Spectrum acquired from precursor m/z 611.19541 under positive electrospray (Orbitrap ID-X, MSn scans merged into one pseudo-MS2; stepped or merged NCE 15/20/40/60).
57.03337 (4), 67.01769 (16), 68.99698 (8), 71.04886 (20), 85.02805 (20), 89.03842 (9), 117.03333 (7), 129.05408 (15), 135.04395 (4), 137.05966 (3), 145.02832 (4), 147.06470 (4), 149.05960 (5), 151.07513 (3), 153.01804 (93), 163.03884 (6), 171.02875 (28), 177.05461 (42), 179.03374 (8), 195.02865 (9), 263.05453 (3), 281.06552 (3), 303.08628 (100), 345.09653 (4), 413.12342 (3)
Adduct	[M+H]+
Neutral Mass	610.1898
Candidate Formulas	C36H27ClN6O2 (-0.4 ppm), C28H34O15 (-2.7 ppm), C31H29F3N4O4S (+3.2 ppm), C21H40ClN2O14P (-4.0 ppm); 448 CHNOPSFCl formulas within 5 ppm
Formula	C28H34O15
Class	Phenylpropanoids and polyketides > Flavonoids > Flavonoid glycosides
Np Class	Shikimates and Phenylpropanoids / Flavonoids
Smiles	COc1ccc(C2CC(=O)c3c(O)cc(OC4OC(CO)C(O)C(O)C4OC4OC(C)C(O)C(O)C4O)cc3O2)cc1O
Name	Neohesperidin
